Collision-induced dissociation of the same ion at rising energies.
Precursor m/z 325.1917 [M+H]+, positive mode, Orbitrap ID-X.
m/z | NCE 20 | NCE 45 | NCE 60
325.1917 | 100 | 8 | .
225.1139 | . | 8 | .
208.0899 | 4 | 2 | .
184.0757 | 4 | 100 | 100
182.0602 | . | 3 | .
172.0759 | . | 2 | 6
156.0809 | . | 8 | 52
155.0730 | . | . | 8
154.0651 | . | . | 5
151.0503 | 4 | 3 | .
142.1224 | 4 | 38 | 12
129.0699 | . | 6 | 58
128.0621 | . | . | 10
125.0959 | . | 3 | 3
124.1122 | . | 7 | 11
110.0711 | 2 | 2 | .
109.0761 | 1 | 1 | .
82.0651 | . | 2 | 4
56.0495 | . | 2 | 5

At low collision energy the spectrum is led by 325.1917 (C20H25N2O2+); at high energy, 184.0757 (C12H10NO+) takes over.
Fragments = 184.0757 C12H10NO+; 156.0809 C11H10N+; 142.1224 C8H16NO+; 124.1122 C8H14N+
Formula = C20H24N2O2
Smiles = CCC1(CO)CCN(C(=O)c2cncc(-c3ccccc3)c2)CC1
